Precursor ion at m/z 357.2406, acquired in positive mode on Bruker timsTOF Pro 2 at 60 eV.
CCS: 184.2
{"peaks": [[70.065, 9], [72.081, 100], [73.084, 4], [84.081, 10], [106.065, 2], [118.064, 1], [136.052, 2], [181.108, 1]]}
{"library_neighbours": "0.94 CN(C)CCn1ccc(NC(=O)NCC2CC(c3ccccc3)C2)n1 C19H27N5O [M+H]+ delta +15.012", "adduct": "[M+H]+", "candidate_formulas": "C19H28N6O (+2.4 ppm), C18H33ClN4O (-2.7 ppm), C19H36N2S2 (+3.7 ppm), C16H32N6OS (-7.0 ppm); 26 CHNOPSFCl formulas within 10 ppm", "formula": "C19H28N6O", "precursor_ion": "C19H29N6O+", "rdbe": "9", "smiles": "CN(C)CCn1ccc(NC(=O)N2CCCC(Nc3ccccc3)C2)n1", "name": "N-{1-[2-(dimethylamino)ethyl]-1H-pyrazol-3-yl}-3-(phenylamino)piperidine-1-carboxamide"}
